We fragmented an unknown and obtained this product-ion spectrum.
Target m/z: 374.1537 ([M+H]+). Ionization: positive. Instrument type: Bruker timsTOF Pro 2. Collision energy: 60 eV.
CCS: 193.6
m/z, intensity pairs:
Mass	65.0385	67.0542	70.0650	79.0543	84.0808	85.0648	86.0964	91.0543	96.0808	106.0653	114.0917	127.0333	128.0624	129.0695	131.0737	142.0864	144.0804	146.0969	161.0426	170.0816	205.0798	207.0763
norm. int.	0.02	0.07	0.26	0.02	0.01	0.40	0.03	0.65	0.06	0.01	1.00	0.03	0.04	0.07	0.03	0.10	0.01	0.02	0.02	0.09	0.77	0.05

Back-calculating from [M+H]+, 374.1537 - 1.0073 yields a neutral mass of 373.1464 Da.
Formula: C19H23N3O3S, +1.1 ppm, RDBE 10 (one of 86 candidates at 10 ppm).
Interpretation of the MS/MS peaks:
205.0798 C11H13N2S+, loss of C8H11NO3
170.0816 C8H12NO3+, loss of C11H12N2S
142.0864 C7H12NO2+, loss of C12H12N2OS
114.0917 C6H12NO+, loss of C13H12N2O2S
96.0808 C6H10N+, loss of C13H14N2O3S
91.0543 C7H7+, loss of C12H17N3O3S; benzyl/tropylium
85.0648 C5H9O+, loss of C14H15N3O2S
70.0650 C4H8N+, loss of C15H16N2O3S
67.0542 C5H7+, loss of C14H17N3O3S
Cleavage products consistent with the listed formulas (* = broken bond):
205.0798 *Nc1nc(C)c(Cc2ccccc2)s1
170.0816 *C(=O)CN1CCCCC(O)C1=O
142.0864 *CN1CCCCC(O)C1=O
91.0543 *Cc1ccccc1
Answer: C19H23N3O3S, Cc1nc(NC(=O)CN2CCCCC(O)C2=O)sc1Cc1ccccc1
